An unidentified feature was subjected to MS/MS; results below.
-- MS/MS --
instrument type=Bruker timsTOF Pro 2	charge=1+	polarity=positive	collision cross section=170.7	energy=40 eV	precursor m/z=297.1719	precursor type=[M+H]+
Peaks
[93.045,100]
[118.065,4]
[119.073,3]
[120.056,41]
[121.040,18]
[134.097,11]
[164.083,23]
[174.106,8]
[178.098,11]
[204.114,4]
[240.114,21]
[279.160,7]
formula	C17H20N4O
smiles	CC1CN(c2ccccc2)CCN1C(=O)c1cc(N)ccn1
